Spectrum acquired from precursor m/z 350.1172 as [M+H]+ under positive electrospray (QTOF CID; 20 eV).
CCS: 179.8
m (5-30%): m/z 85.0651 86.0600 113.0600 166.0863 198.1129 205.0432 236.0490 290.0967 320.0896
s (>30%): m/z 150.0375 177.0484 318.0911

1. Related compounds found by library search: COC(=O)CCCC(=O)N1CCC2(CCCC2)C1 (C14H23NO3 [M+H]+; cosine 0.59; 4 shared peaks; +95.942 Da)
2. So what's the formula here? C16H19N3O4S
3. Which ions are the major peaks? 318.0911 C15H16N3O3S+; 290.0967 C14H16N3O2S+; 177.0484 C9H9N2S+
4. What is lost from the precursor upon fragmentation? CH4O (methanol) to 318.0911
5. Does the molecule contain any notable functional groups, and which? amide; methoxy; morpholine; thiophene
6. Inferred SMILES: COC(C(=O)N1CCOCC1c1nc(-c2cccs2)no1)C1CC1
